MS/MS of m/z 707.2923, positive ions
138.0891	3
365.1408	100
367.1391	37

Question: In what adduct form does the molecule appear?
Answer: [2M+Na]+
Question: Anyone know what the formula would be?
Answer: C17H24ClFN2O2
Question: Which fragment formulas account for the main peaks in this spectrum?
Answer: 138.0891 C6H13NNaO+
Question: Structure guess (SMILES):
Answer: C(C)(C)C(NC(=O)N1CCCC(CO)C1)c1ccc(Cl)cc1F
Question: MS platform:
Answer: Bruker timsTOF Pro 2
Question: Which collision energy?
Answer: 60 eV
Question: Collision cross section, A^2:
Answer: 256.6
